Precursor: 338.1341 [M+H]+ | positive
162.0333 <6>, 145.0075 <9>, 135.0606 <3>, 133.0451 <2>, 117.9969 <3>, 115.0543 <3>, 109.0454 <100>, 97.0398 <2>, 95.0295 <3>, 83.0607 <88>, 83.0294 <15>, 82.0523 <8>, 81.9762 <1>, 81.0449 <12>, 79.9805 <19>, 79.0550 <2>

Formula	C16H20FN3O2S
Diagnostic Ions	109.0454 = fluorobenzyl
Smiles	Cn1cc(S(=O)(=O)NCC2(c3ccc(F)cc3)CCCC2)cn1
Instrument	Bruker timsTOF Pro 2
Collision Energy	60 eV
Ccs	174.2
